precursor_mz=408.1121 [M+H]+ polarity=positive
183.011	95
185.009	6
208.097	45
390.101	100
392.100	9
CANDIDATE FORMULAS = C16H21F3N3O2PS (+1.0 ppm), C19H21NO7S (+2.3 ppm), C9H19F6N5O4S (-3.4 ppm), C17H27ClNO4PS (-9.5 ppm); 181 CHNOPSFCl formulas within 10 ppm
FORMULA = C19H21NO7S
NEUTRAL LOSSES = H2O (water) to 390.101
GROUPS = carboxylic acid, amide, sulfone, benzene ring
SMILES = CCOc1cc(NC(=O)c2ccccc2S(C)(=O)=O)c(C(=O)O)cc1OCC
INSTRUMENT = Bruker timsTOF Pro 2
COLLISION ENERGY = 20 eV
CCS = 197.1
